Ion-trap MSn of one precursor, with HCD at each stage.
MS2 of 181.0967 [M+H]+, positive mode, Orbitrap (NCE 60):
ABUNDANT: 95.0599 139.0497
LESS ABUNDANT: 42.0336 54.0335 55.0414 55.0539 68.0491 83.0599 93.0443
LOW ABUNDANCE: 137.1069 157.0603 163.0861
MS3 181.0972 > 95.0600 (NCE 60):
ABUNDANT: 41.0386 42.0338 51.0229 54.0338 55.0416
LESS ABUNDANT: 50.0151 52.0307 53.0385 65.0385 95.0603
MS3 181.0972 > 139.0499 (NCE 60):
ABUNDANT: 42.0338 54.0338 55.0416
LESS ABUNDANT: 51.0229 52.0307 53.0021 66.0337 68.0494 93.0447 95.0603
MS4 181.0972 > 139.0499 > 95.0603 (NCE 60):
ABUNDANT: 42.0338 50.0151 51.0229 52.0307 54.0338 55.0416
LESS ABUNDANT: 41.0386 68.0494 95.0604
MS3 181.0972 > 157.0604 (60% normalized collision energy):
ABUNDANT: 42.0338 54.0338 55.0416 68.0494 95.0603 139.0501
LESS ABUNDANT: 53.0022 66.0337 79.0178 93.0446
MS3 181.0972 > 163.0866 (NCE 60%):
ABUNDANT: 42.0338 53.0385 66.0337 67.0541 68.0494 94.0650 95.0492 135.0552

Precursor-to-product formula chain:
C9H13N2O2+ -(C4H6O2)-> C5H7N2+
C9H13N2O2+ -(C3H6)-> C6H7N2O2+ -(CO2)-> C5H7N2+
C9H13N2O2+ -(H2O)-> C9H11N2O+
Formula: C9H12N2O2. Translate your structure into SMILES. Cn1nc2c(c1C(=O)O)CCCC2.
